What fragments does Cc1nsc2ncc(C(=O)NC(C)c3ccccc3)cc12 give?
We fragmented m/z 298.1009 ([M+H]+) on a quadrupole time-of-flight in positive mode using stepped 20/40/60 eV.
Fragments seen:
MAJOR (over 30%): m/z 298.101 / 194.039 / 149.018
MODERATE (5 to 30%): m/z 120.082 / 179.028 / 151.033 / 167.028
MINOR (up to 5%): m/z 105.070 / 110.006 / 177.013
